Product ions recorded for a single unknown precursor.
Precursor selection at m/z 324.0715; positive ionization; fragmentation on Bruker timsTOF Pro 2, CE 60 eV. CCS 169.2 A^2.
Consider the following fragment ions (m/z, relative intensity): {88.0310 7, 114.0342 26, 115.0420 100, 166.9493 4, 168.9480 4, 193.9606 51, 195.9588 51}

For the [M+H]+ case the neutral comes to 324.0715 - 1.0073 = 323.0642 Da.
Elemental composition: C14H18BrN3O, +2.8 ppm, RDBE 7.
Fragment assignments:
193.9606 C8H5BrN+, loss of C6H14N2O
166.9493 C7H4Br+, loss of C7H15N3O
115.0420 C8H5N+, loss of C6H14BrN2O
114.0342 C8H4N+, loss of C6H15BrN2O
We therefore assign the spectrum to C(C)(CC)C(NCc1ccc(C#N)cc1Br)C(N)=O, a compound of formula C14H18BrN3O.
